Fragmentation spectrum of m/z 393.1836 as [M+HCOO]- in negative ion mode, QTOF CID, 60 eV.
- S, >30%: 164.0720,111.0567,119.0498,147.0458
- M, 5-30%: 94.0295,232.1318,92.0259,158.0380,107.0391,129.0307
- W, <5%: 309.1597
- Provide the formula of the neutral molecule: C19H25FN2O3
- Which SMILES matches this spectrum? NC(=O)C1CC(F)CN1C(=O)CCc1cccc(OC2CCCC2)c1
- Name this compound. (2S,4R)-1-{3-[3-(cyclopentyloxy)phenyl]propanoyl}-4-fluoropyrrolidine-2-carboxamide
